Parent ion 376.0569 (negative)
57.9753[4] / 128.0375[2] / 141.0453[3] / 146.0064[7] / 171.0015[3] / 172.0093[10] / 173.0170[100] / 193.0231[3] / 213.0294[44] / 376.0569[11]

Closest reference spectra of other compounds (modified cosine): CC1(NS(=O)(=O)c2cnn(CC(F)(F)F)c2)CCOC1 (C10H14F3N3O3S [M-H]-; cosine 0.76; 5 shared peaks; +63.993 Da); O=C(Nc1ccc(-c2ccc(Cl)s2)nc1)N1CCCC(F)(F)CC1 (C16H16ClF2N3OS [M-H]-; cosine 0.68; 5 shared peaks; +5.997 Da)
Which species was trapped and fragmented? [M-H]-
Formulas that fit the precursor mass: C17H13F2N3O3S (-1.0 ppm), C13H12N7O5P (+1.1 ppm), C25H9F2NO (-2.8 ppm); 78 CHNOPSFCl formulas within 5 ppm
Formula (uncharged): C17H13F2N3O3S
What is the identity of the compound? 3-amino-N-(1,3-benzodioxol-5-yl)-6-(difluoromethyl)-4-methylthieno[2,3-b]pyridine-2-carboxamide
2D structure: c1cc2c(cc1NC(=O)c1sc3nc(C(F)F)cc(C)c3c1N)OCO2
Instrument: Orbitrap ID-X, MSn scans merged into one pseudo-MS2
Which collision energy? stepped or merged NCE 20/30/40/60
